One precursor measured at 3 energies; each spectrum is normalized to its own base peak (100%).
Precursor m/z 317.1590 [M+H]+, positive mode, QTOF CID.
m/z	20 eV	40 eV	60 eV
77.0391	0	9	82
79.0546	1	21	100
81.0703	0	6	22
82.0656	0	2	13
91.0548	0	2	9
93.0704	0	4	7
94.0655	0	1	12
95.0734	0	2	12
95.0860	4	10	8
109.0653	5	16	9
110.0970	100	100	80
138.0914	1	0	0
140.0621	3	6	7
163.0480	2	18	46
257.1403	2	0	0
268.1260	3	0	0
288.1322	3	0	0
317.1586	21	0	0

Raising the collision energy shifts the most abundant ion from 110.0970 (C7H12N+) to 79.0546 (C6H7+).
- Which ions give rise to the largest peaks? 163.0480 C6H6F3N2+, 110.0970 C7H12N+, 109.0653 C7H9O+, 94.0655 C6H8N+, 82.0656 C5H8N+, 81.0703 C6H9+, 79.0546 C6H7+, 77.0391 C6H5+
- Formula: C14H19F3N4O
- Any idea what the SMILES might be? Cn1ncc(C(F)(F)F)c1CNC(=O)C1NCC12CCCC2
